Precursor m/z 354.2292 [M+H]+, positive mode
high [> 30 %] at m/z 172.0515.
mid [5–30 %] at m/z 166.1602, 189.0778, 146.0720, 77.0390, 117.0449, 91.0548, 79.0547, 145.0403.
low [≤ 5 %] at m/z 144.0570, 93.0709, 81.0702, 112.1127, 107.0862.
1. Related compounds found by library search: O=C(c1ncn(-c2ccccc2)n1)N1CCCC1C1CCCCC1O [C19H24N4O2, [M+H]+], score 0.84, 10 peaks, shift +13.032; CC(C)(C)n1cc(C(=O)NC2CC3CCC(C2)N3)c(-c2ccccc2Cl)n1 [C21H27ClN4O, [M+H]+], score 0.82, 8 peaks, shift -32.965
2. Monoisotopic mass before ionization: 353.2216
3. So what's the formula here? C20H27N5O
4. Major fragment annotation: 189.0778 C9H9N4O+, 172.0515 C9H6N3O+, 166.1602 C11H20N+, 146.0720 C8H8N3+, 77.0390 C6H5+
5. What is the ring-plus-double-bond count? 10
6. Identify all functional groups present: amide, tertiary amine, pyridine, piperidine, pyrazole
7. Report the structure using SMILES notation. CN1CCC2(CCC(NC(=O)c3cnn(-c4cccnc4)c3)CC2)CC1
8. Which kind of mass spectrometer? Bruker timsTOF Pro 2
9. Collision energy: 60 eV
10. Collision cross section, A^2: 202.0
